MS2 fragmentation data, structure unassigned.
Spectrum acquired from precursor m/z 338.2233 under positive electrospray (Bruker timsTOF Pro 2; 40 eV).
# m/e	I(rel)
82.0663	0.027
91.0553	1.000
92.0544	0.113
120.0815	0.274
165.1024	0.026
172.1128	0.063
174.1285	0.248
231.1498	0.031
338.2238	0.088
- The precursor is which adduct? [M+H]+
- Calc. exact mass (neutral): 337.2154
- The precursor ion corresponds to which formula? C21H28N3O+
- Peak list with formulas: 174.1285 C12H16N+; 120.0815 C8H10N+; 91.0553 C7H7+
- Peak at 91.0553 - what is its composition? C7H7+
- What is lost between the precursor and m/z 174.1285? C9H12N2O
- What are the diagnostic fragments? 91.0553 = benzyl/tropylium
- Which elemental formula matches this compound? C21H27N3O
- rdbe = 10
- Detected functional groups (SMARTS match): amide, tertiary amine, benzene ring, pyridine, piperidine
- Give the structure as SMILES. CC(C)(C(=O)NC1CCN(Cc2ccccc2)CC1)c1cccnc1
